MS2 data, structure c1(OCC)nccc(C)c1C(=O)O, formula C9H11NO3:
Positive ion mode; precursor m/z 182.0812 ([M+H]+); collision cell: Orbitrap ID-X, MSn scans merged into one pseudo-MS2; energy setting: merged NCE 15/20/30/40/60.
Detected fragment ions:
154.050	100% = C7H8NO3+
136.039	94% = C7H6NO2+
53.039	74%
80.049	63% = C5H6N+
182.081	17% = C9H12NO3+
126.055	5% = C6H8NO2+
96.044	5% = C5H6NO+
51.023	2%
